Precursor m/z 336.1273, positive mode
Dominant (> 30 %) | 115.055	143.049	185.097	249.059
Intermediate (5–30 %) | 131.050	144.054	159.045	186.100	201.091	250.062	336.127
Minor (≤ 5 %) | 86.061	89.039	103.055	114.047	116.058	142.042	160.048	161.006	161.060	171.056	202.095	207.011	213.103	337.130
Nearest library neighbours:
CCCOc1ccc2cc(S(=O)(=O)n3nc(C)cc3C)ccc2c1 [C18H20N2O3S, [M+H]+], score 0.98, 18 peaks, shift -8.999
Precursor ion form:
[M+H]+
Formula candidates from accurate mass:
C9H21Cl2F2N7 (-1.0 ppm), C17H21NO4S (+2.7 ppm), C11H24Cl2FN3O3 (+6.4 ppm), C11H21ClF3N3O3 (-7.0 ppm); 60 CHNOPSFCl formulas within 10 ppm
Elemental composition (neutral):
C17H21NO4S
Key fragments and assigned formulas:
249.059 C13H13O3S+; 207.011 C10H7O3S+; 185.097 C13H13O+; 143.049 C10H7O+; 142.042 C10H6O+; 115.055 C9H7+
Losses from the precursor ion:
C4H9NO (morpholine) to 249.059
Proposed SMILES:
O=S(=O)(c1ccc2cc(OCCC)ccc2c1)N1CCOCC1
Which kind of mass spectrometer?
Bruker timsTOF Pro 2
Energy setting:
20/40/60 eV combined
Collision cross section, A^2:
172.6
